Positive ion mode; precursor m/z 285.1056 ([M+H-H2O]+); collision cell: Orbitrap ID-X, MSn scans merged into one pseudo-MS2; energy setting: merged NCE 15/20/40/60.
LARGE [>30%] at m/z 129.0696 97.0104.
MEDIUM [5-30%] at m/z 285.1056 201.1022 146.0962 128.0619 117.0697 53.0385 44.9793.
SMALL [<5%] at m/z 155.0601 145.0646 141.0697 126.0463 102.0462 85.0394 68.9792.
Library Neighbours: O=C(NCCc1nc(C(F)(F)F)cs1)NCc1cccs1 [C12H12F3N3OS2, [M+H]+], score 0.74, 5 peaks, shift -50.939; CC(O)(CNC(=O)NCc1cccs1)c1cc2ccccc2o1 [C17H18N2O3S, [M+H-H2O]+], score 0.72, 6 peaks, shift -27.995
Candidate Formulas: C16H18N2O2S (0.0 ppm), C11H21F2O5P (-1.9 ppm), C9H18N8S2 (-2.3 ppm), C11H19ClN6S (+2.8 ppm); 23 CHNOPSFCl formulas within 5 ppm
Formula: C16H18N2O2S
Smiles: O=C(NCc1cccs1)NCC1(O)CCc2ccccc21
